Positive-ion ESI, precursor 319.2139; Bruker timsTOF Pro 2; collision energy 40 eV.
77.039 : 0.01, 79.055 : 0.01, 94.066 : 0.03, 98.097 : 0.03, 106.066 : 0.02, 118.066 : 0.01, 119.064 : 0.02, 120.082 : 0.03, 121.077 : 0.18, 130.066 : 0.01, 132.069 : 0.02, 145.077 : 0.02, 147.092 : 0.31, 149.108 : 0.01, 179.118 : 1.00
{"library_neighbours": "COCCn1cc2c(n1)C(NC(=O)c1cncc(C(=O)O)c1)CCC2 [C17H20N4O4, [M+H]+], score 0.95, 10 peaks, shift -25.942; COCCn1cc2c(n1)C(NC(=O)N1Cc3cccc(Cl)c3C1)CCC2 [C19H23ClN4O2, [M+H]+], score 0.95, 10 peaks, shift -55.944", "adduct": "[M+H]+", "candidate_formulas": "C15H31N2O3P (-1.9 ppm), C17H26N4O2 (+3.3 ppm), C17H34OS2 (+4.8 ppm), C14H30N4O2S (-7.3 ppm), C10H23FN10O (+8.1 ppm); 14 CHNOPSFCl formulas within 10 ppm", "formula": "C17H26N4O2", "smiles": "C1CCC(NC(=O)N2CCC=C(C)C2)c2nn(CCOC)cc21"}
